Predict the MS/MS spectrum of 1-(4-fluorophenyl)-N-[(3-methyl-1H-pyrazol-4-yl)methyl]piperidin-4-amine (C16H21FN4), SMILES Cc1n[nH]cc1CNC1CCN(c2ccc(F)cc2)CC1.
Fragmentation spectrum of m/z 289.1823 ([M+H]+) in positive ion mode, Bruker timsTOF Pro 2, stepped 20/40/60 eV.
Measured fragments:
Intense, over 30% | 95.061 [C5H7N2+]	178.103 [C11H13FN+]	195.130 [C11H16FN2+]
Moderate, 5 to 30% | 122.040 [C7H5FN+]	124.056 [C7H7FN+]	289.182 [C16H22FN4+]
Faint, up to 5% | 68.050 [C4H6N+]	150.072 [C9H9FN+]
CCS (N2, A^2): 168.8
